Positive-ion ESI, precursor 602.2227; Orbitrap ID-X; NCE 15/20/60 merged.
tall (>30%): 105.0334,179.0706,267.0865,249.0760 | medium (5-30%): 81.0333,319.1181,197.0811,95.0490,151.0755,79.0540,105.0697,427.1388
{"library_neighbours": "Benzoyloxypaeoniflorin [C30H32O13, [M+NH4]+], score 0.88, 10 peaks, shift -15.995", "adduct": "[M+NH4]+", "neutral_mass": "584.1894", "candidate_formulas": "C30H32O12 (-0.9 ppm), C21H34FN4O12P (-1.0 ppm), C32H27ClF2N6O (-2.4 ppm), C17H33F4N8O6PS (-4.9 ppm); 368 CHNOPSFCl formulas within 5 ppm", "formula": "C30H32O12", "fragments": "267.0865 C13H15O6+, 179.0706 C10H11O3+, 105.0334 C7H5O+", "class": "Terpene glycosides", "np_class": "Terpenoids > Monoterpenoids", "smiles": "CC12CC3(O)OC(O1)C1(COC(=O)c4ccccc4)C3CC21OC1OC(COC(=O)c2ccccc2)C(O)C(O)C1O", "name": "Benzoylpaeoniflorin"}
